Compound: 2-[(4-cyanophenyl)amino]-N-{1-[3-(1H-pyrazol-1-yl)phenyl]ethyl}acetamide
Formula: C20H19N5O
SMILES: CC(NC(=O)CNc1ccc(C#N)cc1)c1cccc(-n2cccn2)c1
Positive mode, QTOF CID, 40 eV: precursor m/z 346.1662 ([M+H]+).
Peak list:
**Large (over 30%)** 171.0922 [C11H11N2+]
**Medium (5 to 30%)** 103.0548 [C8H7+] 130.0657 [C9H8N+] 131.0607 [C8H7N2+] 144.0812 [C10H10N+] 156.0684 [C10H8N2+]
**Small (up to 5%)** 93.0448 117.0703 127.0546 131.0732 [C9H9N+] 143.0737 [C10H9N+] 154.0657 [C11H8N+]
